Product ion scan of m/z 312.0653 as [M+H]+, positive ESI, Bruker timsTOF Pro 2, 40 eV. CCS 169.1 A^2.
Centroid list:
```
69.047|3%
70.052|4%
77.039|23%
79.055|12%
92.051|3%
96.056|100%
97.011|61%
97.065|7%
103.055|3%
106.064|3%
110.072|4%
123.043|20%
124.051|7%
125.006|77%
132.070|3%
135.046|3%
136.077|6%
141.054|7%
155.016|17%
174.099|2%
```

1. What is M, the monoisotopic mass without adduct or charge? 311.0576
2. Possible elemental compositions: C12H13N3O5S (+1.4 ppm), C10H15F2N3O2S2 (+2.1 ppm), C15H12F3NOS (-3.7 ppm), C12H16ClF2NO2S (+7.0 ppm), C6H13ClF3N5O4 (-9.0 ppm); 68 CHNOPSFCl formulas within 10 ppm
3. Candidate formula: C12H13N3O5S
4. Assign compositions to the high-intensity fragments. 125.006 C6H5OS+; 97.011 C5H5S+; 96.056 C4H6N3+
5. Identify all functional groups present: carboxylic acid, methoxy, sulfonamide, benzene ring, pyrazole
6. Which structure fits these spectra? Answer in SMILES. COc1ccccc1S(=O)(=O)Nc1cnn(C)c1C(=O)O
